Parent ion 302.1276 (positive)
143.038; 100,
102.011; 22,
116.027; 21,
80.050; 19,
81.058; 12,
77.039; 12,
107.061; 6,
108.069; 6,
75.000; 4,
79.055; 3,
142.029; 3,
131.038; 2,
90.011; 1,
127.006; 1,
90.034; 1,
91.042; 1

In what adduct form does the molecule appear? [M+H]+
Which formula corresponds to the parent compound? C13H20ClN3O3
What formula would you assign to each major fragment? 143.038 C6H8ClN2+, 80.050 C5H6N+, 77.039 C6H5+
Structure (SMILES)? Cc1nn(CC(=O)NC(CC(C)C)C(=O)O)c(C)c1Cl
MS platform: Bruker timsTOF Pro 2
Which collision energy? 60 eV
